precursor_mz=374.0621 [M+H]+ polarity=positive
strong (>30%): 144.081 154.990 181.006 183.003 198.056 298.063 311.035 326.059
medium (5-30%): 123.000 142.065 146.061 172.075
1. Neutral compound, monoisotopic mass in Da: 373.0539
2. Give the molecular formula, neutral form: C19H16ClNO3S
3. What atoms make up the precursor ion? C19H17ClNO3S+
4. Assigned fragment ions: 326.059 C18H13ClNO3+; 311.035 C17H10ClNO3+; 298.063 C17H13ClNO2+; 181.006 C9H6ClO2+; 146.061 C9H8NO+
5. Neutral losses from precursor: CH4S (methanethiol) to 326.059
6. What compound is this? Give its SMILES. CSCc1cccc(NC(=O)c2cc(=O)c3cc(Cl)ccc3o2)c1C
7. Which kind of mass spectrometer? Bruker timsTOF Pro 2
8. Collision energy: 40 eV
9. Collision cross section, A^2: 181.2
